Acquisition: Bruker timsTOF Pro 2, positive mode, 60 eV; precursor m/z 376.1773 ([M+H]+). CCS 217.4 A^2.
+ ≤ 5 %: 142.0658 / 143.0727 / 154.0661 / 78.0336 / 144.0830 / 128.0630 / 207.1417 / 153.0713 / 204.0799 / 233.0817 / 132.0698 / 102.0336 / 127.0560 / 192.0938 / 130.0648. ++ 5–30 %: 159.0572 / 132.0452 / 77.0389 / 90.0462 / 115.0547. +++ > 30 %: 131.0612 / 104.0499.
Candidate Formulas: C21H21N5O2 (+1.3 ppm), C13H31ClFN5S2 (+1.8 ppm), C16H22ClN9 (+3.6 ppm), C15H25F4NO5 (+8.4 ppm); 70 CHNOPSFCl formulas within 10 ppm
Formula: C21H21N5O2
Fragments: 132.0452 C8H6NO+; 115.0547 C9H7+; 104.0499 C7H6N+; 90.0462 C7H6+; 77.0389 C6H5+
Smiles: Cc1cc(C(=O)N2CC3(CCOCC3)c3ccccc32)ccc1-n1cnnn1
